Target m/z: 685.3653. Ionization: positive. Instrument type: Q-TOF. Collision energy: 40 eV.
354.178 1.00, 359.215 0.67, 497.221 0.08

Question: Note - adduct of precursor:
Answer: [2M+Na]+
Question: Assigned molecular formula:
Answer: C18H25N3O3
Question: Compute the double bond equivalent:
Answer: 8
